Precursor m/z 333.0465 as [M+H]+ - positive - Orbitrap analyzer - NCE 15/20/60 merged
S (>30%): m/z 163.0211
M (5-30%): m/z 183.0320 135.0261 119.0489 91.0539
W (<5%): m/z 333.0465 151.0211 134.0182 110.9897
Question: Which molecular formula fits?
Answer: C16H13ClN2O2S
Question: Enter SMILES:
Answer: O=C(NCc1cc(-c2ccco2)cs1)Nc1ccccc1Cl
